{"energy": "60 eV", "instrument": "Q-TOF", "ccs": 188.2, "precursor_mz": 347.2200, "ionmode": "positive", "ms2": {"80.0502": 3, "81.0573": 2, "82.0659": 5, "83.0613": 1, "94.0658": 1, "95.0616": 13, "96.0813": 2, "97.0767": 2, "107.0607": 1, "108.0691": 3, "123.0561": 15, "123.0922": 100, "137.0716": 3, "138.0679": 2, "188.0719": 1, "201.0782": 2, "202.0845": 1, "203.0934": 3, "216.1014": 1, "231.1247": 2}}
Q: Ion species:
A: [M+H]+
Q: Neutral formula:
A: C17H26N6O2
Q: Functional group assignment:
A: amide; alcohol; tertiary amine; pyrrolidine; pyrazole
Q: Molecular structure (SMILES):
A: CCc1nn(C)cc1CNC(=O)c1nn(C)cc1CN1CCC(O)C1
